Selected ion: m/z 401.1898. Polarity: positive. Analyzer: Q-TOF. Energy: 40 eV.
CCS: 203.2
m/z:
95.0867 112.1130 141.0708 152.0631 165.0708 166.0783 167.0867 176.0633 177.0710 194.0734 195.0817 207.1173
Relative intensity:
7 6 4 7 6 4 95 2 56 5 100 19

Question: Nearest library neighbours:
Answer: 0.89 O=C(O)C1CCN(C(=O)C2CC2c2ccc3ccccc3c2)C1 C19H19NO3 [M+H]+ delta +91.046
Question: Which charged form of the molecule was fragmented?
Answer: [M+H]+
Question: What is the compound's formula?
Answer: C22H28N2O3S
Question: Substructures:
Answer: amide, sulfonamide, benzene ring
Question: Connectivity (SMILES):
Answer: CS(=O)(=O)NC1CCCCC1CNC(=O)C1CC1c1ccc2ccccc2c1
